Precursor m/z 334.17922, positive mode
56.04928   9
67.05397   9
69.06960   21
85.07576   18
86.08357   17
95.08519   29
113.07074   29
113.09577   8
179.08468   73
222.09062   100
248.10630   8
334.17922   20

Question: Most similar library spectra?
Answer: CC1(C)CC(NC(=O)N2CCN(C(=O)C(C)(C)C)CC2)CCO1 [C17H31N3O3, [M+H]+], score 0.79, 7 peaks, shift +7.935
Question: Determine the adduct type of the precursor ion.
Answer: [M+H]+
Question: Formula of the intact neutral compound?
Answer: C14H27N3O4S
Question: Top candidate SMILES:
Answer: CCS(=O)(=O)N1CCN(C(=O)NC2CCOC(C)(C)C2)CC1
Question: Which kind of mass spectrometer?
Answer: Orbitrap ID-X
Question: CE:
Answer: NCE 15/20/60 merged
